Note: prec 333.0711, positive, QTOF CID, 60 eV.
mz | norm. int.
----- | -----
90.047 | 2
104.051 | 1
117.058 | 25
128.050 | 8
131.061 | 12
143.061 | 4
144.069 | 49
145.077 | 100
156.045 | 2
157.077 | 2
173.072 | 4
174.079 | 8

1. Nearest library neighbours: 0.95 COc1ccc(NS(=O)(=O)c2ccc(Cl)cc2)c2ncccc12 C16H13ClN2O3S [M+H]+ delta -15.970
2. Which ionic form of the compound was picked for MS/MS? [M+H]+
3. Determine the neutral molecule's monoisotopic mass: 332.0631
4. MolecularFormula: C16H13FN2O3S
5. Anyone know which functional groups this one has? methoxy, aniline nitrogen, sulfonamide, benzene ring, pyridine, aryl fluoride
6. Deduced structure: COc1ccc(NS(=O)(=O)c2ccc(F)cc2)c2ncccc12
7. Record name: 4-fluoro-N-(5-methoxyquinolin-8-yl)benzene-1-sulfonamide
